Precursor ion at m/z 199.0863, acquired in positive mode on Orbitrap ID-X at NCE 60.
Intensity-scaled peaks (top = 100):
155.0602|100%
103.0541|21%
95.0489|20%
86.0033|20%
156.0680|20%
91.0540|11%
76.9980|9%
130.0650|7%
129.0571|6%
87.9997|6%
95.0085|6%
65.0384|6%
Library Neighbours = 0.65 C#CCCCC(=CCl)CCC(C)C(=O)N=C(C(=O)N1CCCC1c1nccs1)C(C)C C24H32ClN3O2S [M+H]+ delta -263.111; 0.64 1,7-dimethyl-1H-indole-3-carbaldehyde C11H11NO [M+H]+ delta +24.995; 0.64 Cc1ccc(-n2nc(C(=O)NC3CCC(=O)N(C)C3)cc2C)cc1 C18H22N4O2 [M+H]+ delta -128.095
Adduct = [M+H-H2O]+
Neutral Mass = 216.0899
Candidate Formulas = C12H12N2O2 (-1.3 ppm), C9H16ClF3 (+1.5 ppm), C7H13ClN6 (+2.6 ppm); 4 CHNOPSFCl formulas within 5 ppm
Formula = C12H12N2O2
Fragments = 156.0680 C10H8N2+, 155.0602 C10H7N2+, 91.0540 C7H7+
Groups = carboxylic acid, benzene ring, pyrazole
Smiles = c1(C(=O)O)cc(C)n(-c2ccc(C)cc2)n1
